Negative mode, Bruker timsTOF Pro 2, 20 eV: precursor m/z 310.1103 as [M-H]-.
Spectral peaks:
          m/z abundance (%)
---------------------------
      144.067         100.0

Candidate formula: C15H18FNO5
Peak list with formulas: 144.067 C6H10NO3-
Output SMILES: COc1ccc(F)cc1CC(=O)N1CCOCC1CC(=O)O
Identity: 2-{4-[2-(5-fluoro-2-methoxyphenyl)acetyl]morpholin-3-yl}acetic acid
